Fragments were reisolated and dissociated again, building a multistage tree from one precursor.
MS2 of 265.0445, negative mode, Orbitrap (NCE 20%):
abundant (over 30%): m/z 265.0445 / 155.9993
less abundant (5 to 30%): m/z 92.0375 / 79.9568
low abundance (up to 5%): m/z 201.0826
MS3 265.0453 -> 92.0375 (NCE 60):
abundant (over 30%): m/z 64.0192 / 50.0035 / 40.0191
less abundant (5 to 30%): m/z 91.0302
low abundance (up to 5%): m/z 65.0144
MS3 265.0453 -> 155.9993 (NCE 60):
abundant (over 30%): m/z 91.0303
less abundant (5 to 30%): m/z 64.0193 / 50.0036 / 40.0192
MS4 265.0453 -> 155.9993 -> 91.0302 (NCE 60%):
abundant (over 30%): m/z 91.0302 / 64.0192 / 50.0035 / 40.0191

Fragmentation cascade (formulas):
C12H10FN2O2S- -(C7H6FO2S)-> C5H4N2-
C12H10FN2O2S- -(C7H6F)-> C5H4N2O2S- -(HO2S)-> C5H3N2-
PRECURSOR_TYPE:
[M-H]-
Which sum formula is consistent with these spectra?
C12H11FN2O2S
Resolved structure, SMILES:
O=S(=O)(Cc1ccc(F)cc1)Nc1cccnc1
